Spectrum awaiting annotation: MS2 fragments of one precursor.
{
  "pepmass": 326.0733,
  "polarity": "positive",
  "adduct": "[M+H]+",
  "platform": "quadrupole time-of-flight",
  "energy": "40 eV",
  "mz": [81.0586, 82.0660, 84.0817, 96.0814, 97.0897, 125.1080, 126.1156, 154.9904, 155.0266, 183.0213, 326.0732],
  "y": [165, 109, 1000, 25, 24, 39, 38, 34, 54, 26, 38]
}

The [M+H]+ assignment implies a neutral mass of 326.0733 - 1.0073 = 325.0660 Da.
formula_candidates=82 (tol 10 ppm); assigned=C14H16ClN3O2S; error=+2.6 ppm; rdbe=8
Product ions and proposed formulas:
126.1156 C7H14N2+, loss of C7H3ClNO2S
125.1080 C7H13N2+, loss of C7H4ClNO2S
84.0817 C5H10N+, loss of C9H7ClN2O2S
82.0660 C5H8N+, loss of C9H9ClN2O2S
81.0586 C5H7N+, loss of C9H10ClN2O2S
Which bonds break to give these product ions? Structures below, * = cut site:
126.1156 *N1CCN2CCCC2C1
125.1080 *N1CCN2CCCC2C1
We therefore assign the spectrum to N#Cc1ccc(S(=O)(=O)N2CCN3CCCC3C2)cc1Cl, a compound of formula C14H16ClN3O2S.
